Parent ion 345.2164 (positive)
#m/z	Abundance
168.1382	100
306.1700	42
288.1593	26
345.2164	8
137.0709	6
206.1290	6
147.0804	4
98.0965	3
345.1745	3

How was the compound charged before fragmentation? [M+H]+
What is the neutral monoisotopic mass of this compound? 344.2100
Based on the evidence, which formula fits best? C20H28N2O3
Write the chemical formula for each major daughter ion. 288.1593 C17H22NO3+, 206.1290 C13H18O2+, 168.1382 C10H18NO+, 147.0804 C10H11O+, 98.0965 C6H12N+
Predicted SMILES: CCCC(=O)N1CCCC(COc2ccc(C(=O)NC3CC3)cc2)C1
Proper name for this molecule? 4-[(1-BUTANOYLPIPERIDIN-3-YL)METHOXY]-N-CYCLOPROPYLBENZAMIDE
Instrument: Orbitrap ID-X
Collision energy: NCE 20
